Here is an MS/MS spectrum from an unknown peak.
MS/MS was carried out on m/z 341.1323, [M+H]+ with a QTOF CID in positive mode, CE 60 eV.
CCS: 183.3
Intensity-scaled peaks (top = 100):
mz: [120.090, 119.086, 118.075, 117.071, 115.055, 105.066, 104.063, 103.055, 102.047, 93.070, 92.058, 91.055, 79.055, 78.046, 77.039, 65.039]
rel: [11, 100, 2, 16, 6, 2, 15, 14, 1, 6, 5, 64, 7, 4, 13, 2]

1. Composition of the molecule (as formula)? C19H20N2O2S
2. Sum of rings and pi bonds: 11
3. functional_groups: methoxy, thioether, benzene ring
4. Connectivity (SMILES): COc1ccc(Cc2nnc(SCc3cc(C)ccc3C)o2)cc1
5. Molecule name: 2-{[(2,5-dimethylphenyl)methyl]sulfanyl}-5-[(4-methoxyphenyl)methyl]-1,3,4-oxadiazole
